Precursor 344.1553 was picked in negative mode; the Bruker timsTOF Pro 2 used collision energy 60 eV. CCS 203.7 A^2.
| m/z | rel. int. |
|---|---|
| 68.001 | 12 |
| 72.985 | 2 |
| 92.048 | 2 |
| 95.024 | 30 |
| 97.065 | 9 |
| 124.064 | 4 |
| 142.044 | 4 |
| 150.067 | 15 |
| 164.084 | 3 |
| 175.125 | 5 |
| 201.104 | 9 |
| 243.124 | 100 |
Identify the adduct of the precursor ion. [M-H]-
Neutral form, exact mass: 345.1623
Precursor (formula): C17H22N5OS-
Major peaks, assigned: 201.104 C12H13N2O-; 175.125 C11H15N2-; 142.044 C5H8N3S-; 97.065 C6H9O-
What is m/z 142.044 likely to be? C5H8N3S-
Assign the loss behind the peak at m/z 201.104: C5H9N3S
Composition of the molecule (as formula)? C17H23N5OS
Note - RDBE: 9
Which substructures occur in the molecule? amide; tertiary amine; pyridine; piperidine
Structure, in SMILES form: C1CCCC(C(=O)Nc2nnc(C(C)C)s2)N1Cc1ccncc1
